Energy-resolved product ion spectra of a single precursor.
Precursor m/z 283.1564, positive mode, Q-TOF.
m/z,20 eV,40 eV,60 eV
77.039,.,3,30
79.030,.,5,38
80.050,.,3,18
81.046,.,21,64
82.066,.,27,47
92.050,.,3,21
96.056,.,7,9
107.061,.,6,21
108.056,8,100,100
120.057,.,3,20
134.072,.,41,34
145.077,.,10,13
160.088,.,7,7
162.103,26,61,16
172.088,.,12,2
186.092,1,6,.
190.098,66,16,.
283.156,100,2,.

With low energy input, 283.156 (C16H19N4O+) is the prominent product ion; with high energy input, 108.056 (C5H6N3+) is.
ADDUCT	[M+H]+
FORMULA	C16H18N4O
SMILES	O=C(Nc1ccccc1)C1CCN(c2cnccn2)CC1
